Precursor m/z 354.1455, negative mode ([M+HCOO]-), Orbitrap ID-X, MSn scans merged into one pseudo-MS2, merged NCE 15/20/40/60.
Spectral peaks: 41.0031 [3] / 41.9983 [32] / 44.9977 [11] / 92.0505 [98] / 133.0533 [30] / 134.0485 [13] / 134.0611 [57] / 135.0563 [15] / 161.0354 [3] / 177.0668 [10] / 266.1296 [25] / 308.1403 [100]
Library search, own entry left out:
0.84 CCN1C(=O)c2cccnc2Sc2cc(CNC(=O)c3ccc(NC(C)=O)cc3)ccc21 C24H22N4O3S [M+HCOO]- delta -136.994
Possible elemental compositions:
C15H23ClF3N (+0.6 ppm), C18H19N3O2 (-1.4 ppm), C10H21ClFN7O (-2.3 ppm); 13 CHNOPSFCl formulas within 5 ppm
Elemental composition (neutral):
C18H19N3O2
Annotate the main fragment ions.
308.1403 C18H18N3O2-, 134.0611 C8H8NO-, 133.0533 C8H7NO-, 92.0505 C6H6N-, 41.9983 CNO-
Which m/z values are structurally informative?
41.9983 = cyanate
What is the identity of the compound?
N-[(6-cyclopropylpyridin-3-yl)methyl]-4-acetamidobenzamide
Top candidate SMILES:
CC(=O)Nc1ccc(C(=O)NCc2ccc(C3CC3)nc2)cc1
